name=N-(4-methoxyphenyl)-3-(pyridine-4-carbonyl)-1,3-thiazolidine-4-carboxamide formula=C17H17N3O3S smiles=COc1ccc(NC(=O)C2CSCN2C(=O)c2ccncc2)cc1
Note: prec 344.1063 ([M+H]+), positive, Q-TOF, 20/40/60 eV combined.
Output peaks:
strong (>30%): 344.107
medium (5-30%): 79.042 80.050 106.029 147.056 193.044 107.036 140.017 78.034 112.022 175.051 121.076
Ion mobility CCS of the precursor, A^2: 183.9
